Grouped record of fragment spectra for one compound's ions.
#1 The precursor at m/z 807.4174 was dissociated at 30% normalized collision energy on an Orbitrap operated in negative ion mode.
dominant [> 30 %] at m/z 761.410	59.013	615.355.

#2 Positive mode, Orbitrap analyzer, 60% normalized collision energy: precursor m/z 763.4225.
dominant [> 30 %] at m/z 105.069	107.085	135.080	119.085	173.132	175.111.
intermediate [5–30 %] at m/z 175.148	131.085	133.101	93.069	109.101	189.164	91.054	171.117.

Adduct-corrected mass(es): 762.4192 from 807.4174 as [M+HCOO]-; 762.4152 from 763.4225 as [M+H]+.
What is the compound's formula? C41H62O13. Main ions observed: from the [M+HCOO]- precursor, 761.410 C41H61O13-, 615.355 C35H51O9-, 59.013 C2H3O2-. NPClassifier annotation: Terpenoids; Triterpenoids; Cucurbitane triterpenoids. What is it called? Picfeltarraenin IA. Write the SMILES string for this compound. CC(C)C1=CC(=O)C(C)(C2C(O)CC3(C)C4CC=C5C(CCC(OC6OCC(O)C(O)C6OC6OC(C)C(O)C(O)C6O)C5(C)C)C4(C)C(=O)CC23C)O1.
